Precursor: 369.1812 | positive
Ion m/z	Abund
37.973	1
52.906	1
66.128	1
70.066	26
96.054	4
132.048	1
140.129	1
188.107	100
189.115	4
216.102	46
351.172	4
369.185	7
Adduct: [M+H]+
Formula: C21H24N2O4
Precursor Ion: C21H25N2O4+
Neutral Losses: H2O (water) to 351.172
Diagnostic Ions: 70.066 = pyrrolinium (proline/pyrrolidine immonium)
Name: 1-{2-[2-(furan-2-yl)morpholine-4-carbonyl]pyrrolidin-1-yl}-2-phenylethan-1-one
Smiles: O=C(C1CCCN1C(=O)Cc1ccccc1)N1CCOC(c2ccco2)C1
Instrument: Bruker timsTOF Pro 2
Collision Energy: 20 eV
Ccs: 256.0
